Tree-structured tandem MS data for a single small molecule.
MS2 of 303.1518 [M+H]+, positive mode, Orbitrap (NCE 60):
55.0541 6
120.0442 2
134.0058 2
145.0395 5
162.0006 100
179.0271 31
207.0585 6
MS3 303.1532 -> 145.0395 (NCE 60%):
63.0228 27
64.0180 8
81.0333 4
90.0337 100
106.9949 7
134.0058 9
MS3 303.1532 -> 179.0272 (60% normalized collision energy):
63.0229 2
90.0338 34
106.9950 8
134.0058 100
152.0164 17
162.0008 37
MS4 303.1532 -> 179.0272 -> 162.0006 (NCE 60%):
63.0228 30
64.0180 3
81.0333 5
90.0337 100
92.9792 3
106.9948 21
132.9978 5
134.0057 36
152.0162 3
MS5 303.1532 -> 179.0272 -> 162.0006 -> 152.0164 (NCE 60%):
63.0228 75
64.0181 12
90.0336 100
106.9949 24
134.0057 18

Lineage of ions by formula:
C17H23N2OS+ -(C9H18S)-> C8H5N2O+
C17H23N2OS+ -(C9H16)-> C8H7N2OS+ -(H3N)-> C8H4NOS+
FORMULA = C17H22N2OS
SMILES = CCSc1nc2ccccc2c(=O)n1C1CCC(C)CC1
NAME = 2-(ethylsulfanyl)-3-(4-methylcyclohexyl)-3,4-dihydroquinazolin-4-one
